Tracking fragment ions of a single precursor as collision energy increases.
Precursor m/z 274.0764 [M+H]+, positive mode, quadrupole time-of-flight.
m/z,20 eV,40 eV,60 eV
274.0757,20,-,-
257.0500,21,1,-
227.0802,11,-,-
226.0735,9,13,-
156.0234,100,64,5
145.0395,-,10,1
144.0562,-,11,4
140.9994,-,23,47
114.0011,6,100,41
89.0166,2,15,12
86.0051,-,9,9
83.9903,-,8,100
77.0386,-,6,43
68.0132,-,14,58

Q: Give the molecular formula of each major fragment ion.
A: 257.0500 C12H9N4OS+, 227.0802 C11H9N5O+, 226.0735 C11H8N5O+, 145.0395 C8H5N2O+, 77.0386 C6H5+
Q: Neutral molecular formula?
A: C12H11N5OS
Q: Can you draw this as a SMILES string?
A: CSc1n[nH]c(N)c1-c1nc(-c2ccccc2)no1
Q: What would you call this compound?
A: 3-(methylsulfanyl)-4-(3-phenyl-1,2,4-oxadiazol-5-yl)-1H-pyrazol-5-amine
